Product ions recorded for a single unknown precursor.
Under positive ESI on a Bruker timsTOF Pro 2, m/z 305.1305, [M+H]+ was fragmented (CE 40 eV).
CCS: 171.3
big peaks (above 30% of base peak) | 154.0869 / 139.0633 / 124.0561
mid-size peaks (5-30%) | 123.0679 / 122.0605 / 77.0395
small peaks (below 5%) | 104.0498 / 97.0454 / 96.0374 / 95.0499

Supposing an [M+H]+ ion, M works out to 305.1305 - 1.0073 = 304.1232 Da.
formula_candidates=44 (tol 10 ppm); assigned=C16H17FN2O3; error=+3.0 ppm; rdbe=9
Working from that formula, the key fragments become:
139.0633 C7H9NO2+, loss of C9H9FNO
124.0561 C7H7FN+, loss of C9H11NO3
123.0679 C7H9NO+, loss of C9H9FNO2
122.0605 C7H8NO+, loss of C9H10FNO2
Correct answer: COc1ccc(NC(=O)CNc2ccccc2F)c(OC)c1 with formula C16H17FN2O3
